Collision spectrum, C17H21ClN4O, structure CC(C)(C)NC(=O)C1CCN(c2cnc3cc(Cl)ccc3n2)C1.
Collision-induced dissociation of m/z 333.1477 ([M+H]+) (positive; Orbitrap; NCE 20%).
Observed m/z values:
- dominant, >30%: 333.1474 [C17H22ClN4O+]
- intermediate, 5-30%: 260.0584 [C13H11ClN3O+]; 277.0851 [C13H14ClN4O+]
